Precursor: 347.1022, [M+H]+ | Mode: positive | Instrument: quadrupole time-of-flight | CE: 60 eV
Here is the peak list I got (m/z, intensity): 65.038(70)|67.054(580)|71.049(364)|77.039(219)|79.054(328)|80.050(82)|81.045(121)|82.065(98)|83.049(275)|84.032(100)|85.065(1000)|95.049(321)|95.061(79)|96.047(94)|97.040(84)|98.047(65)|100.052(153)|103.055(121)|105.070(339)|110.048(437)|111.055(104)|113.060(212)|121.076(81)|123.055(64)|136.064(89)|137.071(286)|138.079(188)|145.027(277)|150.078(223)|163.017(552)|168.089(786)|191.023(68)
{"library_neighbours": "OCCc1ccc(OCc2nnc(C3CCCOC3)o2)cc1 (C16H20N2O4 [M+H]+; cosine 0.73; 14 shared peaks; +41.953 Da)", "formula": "C15H14F4N2O3", "fragments": "168.089 C8H12N2O2+, 85.065 C5H9O+, 67.054 C5H7+", "smiles": "Fc1ccc(OCc2nnc(C3CCCOC3)o2)cc1C(F)(F)F"}
